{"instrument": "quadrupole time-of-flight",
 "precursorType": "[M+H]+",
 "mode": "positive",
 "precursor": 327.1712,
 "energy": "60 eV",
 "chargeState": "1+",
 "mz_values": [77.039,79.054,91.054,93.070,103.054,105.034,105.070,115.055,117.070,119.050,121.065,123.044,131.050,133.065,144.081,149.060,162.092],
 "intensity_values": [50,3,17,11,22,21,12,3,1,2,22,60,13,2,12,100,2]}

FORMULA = C19H22N2O3
SMILES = CNCCc1ccccc1C(=O)NCc1ccc2c(c1)OCCO2
